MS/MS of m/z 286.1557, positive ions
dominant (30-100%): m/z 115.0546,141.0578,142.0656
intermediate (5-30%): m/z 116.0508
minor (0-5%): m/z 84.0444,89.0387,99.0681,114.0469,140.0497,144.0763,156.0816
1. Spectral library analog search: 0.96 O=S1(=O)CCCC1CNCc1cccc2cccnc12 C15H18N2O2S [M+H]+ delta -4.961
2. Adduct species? [M+H]+
3. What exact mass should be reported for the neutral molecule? 285.1477
4. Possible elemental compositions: C13H20FN3O3 (-1.6 ppm), C16H19N3O2 (+2.4 ppm), C8H23N5O4S (+4.7 ppm), C11H20ClN7 (+5.4 ppm), C9H16FN9O (+7.9 ppm); 20 CHNOPSFCl formulas within 10 ppm
5. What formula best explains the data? C16H19N3O2
6. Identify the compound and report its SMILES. CC1OCCN(Cc2cccc3cccnc23)C1C(N)=O
7. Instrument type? Bruker timsTOF Pro 2
8. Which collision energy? 60 eV
9. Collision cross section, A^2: 159.7
